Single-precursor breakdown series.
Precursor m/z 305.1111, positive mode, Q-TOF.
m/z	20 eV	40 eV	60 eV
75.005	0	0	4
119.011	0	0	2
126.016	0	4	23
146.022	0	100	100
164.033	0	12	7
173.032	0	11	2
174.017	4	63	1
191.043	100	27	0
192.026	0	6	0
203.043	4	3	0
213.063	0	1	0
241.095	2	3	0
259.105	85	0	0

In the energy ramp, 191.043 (C7H6F3N2O+) starts as the base peak and 146.022 (C6H3F3N+) ends as it.
{"adduct": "[M+H]+", "fragments": "259.105 C12H14F3N2O+, 191.043 C7H6F3N2O+, 174.017 C7H3F3NO+, 173.032 C7H4F3N2+, 146.022 C6H3F3N+", "formula": "C13H15F3N2O3", "smiles": "CCC(C)C(NC(=O)c1ccc(C(F)(F)F)cn1)C(=O)O"}
